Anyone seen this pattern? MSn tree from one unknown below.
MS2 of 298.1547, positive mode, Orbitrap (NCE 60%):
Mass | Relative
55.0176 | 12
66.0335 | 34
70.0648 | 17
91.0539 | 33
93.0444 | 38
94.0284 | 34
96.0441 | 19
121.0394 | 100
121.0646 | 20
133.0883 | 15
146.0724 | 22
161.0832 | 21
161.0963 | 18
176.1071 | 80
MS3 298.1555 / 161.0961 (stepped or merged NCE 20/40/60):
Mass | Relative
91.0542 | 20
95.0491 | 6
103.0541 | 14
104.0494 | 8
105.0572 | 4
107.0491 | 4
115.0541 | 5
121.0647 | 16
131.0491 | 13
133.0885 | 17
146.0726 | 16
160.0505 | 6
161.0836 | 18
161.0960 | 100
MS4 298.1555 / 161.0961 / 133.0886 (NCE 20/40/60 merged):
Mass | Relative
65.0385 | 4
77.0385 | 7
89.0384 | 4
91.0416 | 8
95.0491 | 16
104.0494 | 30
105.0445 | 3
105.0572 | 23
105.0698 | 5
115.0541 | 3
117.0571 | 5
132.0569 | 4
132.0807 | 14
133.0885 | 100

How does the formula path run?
C17H20N3O2+, minus C6H7N3O gives C11H13O+
Which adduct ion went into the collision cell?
[M+H]+
Molecular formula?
C17H19N3O2
SMILES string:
c1(C(=O)N2CCCC2c2ccc(OC)cc2)cncnc1C
